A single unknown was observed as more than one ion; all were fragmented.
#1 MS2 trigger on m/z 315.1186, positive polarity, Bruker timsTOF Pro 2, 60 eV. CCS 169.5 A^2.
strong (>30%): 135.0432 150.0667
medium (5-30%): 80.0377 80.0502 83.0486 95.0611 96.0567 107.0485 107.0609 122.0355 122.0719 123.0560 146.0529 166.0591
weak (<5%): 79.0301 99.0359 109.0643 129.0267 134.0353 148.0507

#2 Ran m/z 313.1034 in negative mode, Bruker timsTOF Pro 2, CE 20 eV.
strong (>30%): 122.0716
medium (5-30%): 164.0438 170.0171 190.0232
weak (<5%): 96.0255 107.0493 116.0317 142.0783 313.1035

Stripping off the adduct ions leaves 314.1113 from 315.1186 as [M+H]+, 314.1107 from 313.1034 as [M-H]-.
FORMULA	C12H13F3N6O
FRAGMENTS	from the [M+H]+ precursor, 166.0591 C5H7F3N3+; 150.0667 C7H8N3O+; 146.0529 C5H6F2N3+; 122.0355 C5H4N3O+; 107.0609 C6H7N2+
NAME	1-(2-ethylpyrimidin-5-yl)-3-[1-(2,2,2-trifluoroethyl)-1H-pyrazol-3-yl]urea
SMILES	N(C(=O)Nc1cnc(CC)nc1)c1ccn(CC(F)(F)F)n1
